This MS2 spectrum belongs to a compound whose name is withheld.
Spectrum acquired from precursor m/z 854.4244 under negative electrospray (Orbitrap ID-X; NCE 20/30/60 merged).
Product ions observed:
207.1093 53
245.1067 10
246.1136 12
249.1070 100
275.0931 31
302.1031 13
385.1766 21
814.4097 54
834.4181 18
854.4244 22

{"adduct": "[M-H]-", "formula": "C46H52BF2N11O3", "smiles": "Cc1cc(C)n2c1C=C1C=CC(CCC(=O)NCCN3CCN(CC=CC(=O)N4CCCC(n5nc(-c6ccc(Oc7ccccc7)cc6)c6c(N)ncnc65)C4)CC3)=[N+]1[B-]2(F)F"}
